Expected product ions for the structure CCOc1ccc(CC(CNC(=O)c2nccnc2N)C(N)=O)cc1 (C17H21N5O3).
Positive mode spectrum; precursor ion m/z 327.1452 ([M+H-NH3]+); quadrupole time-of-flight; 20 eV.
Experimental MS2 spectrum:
# TALL [over 30%]
189.0921 [C12H13O2+],151.0637
# MEDIUM [5 to 30%]
136.0849
